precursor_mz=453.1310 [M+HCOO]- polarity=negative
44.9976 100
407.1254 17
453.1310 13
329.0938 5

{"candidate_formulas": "C15H17F5N6O2 (-1.3 ppm), C20H22F2N2O3S (+2.1 ppm), C21H25ClO6 (-2.9 ppm), C14H23F2N6O2PS (+4.7 ppm), C23H21FN2O2S (+4.9 ppm); 98 CHNOPSFCl formulas within 5 ppm", "formula": "C21H25ClO6", "class": "Organic oxygen compounds > Organooxygen compounds > Carbohydrates and carbohydrate conjugates", "groups": "alcohol, benzene ring, aryl chloride", "name": "Dapagliflozin", "smiles": "C1(c2ccc(Cl)c(Cc3ccc(OCC)cc3)c2)OC(CO)C(O)C(O)C1O", "instrument": "Orbitrap ID-X", "collision_energy": "NCE 15"}
